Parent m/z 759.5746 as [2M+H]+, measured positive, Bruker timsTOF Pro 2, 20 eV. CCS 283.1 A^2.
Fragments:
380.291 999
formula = C21H37N3O3
precursor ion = C42H75N6O6+
